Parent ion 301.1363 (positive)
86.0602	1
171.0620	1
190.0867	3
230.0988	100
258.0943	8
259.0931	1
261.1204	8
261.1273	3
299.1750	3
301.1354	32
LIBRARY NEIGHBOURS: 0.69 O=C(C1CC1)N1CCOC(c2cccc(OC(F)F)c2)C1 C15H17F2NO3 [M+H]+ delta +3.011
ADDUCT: [M+H]+
NEUTRAL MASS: 300.1285
CANDIDATE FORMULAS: C16H22ClFO2 (-0.7 ppm), C14H18F2N2O3 (+1.6 ppm), C9H19ClF2N6O (+4.4 ppm), C14H21ClF4 (+7.4 ppm), C9H21FN4O4S (+7.6 ppm); 36 CHNOPSFCl formulas within 10 ppm
FORMULA: C14H18F2N2O3
FRAGMENTS: 258.0943 C12H14F2NO3+; 230.0988 C11H14F2NO2+
SMILES: CC(N)C(=O)N1CCOC(c2cccc(OC(F)F)c2)C1
INSTRUMENT: Bruker timsTOF Pro 2
COLLISION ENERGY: 20 eV
CCS: 172.5
